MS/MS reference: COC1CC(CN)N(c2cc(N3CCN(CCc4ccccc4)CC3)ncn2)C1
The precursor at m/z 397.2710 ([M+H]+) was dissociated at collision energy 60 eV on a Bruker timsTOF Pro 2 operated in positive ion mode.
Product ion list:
105.070: 20 C8H9+
149.083: 19 C7H9N4+
161.083: 14 C8H9N4+
175.100: 11
179.093: 11 C8H11N4O+
187.099: 15 C10H11N4+
193.108: 11 C9H13N4O+
201.114: 12 C11H13N4+
204.125: 28 C10H14N5+
219.124: 100 C11H15N4O+
233.139: 45 C12H17N4O+
261.171: 32 C14H21N4O+
288.181: 15 C15H22N5O+
296.189: 12 C17H22N5+
324.183: 24 C18H22N5O+
380.244: 12 C22H30N5O+
